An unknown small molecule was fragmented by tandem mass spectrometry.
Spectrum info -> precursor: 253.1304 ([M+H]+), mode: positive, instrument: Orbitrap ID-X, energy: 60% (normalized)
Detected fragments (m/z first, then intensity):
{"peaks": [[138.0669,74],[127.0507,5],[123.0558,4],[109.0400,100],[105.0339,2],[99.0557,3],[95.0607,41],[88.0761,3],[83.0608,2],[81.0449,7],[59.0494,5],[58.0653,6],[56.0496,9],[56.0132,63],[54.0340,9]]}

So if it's [M+H]+, the molecule itself is 253.1304 - 1.0073 = 252.1231 Da.
5 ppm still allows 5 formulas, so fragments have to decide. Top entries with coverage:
C8H17FN4O4 -1.0 ppm, 30%
C9H21N2O4P -3.1 ppm, 30%
C11H16N4O3 +3.5 ppm, 100%
C10H21ClN2O3 -3.8 ppm, 7%
C9H18F2N4S +4.4 ppm, 22%
Fragment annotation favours C11H16N4O3, with a +3.5 ppm error and RDBE of 6.
The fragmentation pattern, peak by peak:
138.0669 C6H8N3O+, loss of C5H9NO2
109.0400 C5H5N2O+, loss of C6H12N2O2
95.0607 C5H7N2+, loss of C6H10N2O3
81.0449 C4H5N2+, loss of C7H12N2O3
56.0496 C3H6N+, loss of C8H11N3O3
56.0132 C2H2NO+, loss of C9H15N3O2
54.0340 C3H4N+, loss of C8H13N3O3
Identified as 3-(2-methoxyethyl)-1-(1-methyl-1H-pyrazole-5-carbonyl)imidazolidin-4-one (C11H16N4O3); SMILES: COCCN1CN(C(=O)c2ccnn2C)CC1=O
